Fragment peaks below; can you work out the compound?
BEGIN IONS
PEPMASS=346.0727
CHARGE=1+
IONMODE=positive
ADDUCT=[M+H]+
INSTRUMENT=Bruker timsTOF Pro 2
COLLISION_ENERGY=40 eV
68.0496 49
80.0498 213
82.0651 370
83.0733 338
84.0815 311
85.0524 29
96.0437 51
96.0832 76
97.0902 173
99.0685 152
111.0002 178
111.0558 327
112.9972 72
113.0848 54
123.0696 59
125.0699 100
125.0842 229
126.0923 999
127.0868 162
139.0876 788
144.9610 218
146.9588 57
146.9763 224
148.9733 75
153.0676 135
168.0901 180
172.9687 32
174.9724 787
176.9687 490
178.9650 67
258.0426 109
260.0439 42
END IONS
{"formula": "C14H17Cl2N3O3", "groups": "amide; urea; benzene ring; piperidine; aryl chloride", "smiles": "NC(=O)NC1CCN(C(=O)COc2ccc(Cl)c(Cl)c2)CC1"}
